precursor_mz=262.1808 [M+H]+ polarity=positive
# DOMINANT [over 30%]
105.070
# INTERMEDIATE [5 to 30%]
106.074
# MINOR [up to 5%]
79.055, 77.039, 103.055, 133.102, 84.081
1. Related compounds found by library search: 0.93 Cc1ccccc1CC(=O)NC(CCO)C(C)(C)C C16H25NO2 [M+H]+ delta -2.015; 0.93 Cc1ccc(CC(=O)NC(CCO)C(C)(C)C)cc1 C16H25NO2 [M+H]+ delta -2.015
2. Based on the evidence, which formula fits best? C16H23NO2
3. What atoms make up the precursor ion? C16H24NO2+
4. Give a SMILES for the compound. Cc1ccc(C(C)CN2CCCC(C(=O)O)C2)cc1
5. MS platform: Bruker timsTOF Pro 2
6. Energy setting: 40 eV
7. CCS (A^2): 161.4
